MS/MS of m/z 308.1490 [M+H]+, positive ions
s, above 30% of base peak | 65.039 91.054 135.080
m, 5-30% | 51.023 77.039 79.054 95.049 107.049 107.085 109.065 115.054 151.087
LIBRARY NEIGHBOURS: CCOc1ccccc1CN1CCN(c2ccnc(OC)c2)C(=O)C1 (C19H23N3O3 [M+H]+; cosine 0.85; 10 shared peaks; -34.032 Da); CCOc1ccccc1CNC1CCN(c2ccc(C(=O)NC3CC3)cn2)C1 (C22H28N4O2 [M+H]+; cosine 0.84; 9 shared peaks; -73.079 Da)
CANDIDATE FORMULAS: C16H21NO5 (-0.8 ppm), C12H17F4N5 (-0.9 ppm), C9H21N7O3S (-3.0 ppm), C9H18F5N5O (-4.6 ppm), C7H20F3N7OS (+4.9 ppm); 13 CHNOPSFCl formulas within 5 ppm
FORMULA: C16H21NO5
FRAGMENTS: 135.080 C9H11O+; 109.065 C7H9O+; 95.049 C6H7O+; 91.054 C7H7+; 65.039 C5H5+
RDBE: 7
NAME: rac-(2R,3R,5R)-5-{[(2-ethoxyphenyl)methyl]carbamoyl}-3-methyloxolane-2-carboxylic acid
SMILES: CCOc1ccccc1CNC(=O)C1CC(C)C(C(=O)O)O1
INSTRUMENT: Orbitrap ID-X, MSn scans merged into one pseudo-MS2
COLLISION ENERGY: NCE 15/20/40/60 merged
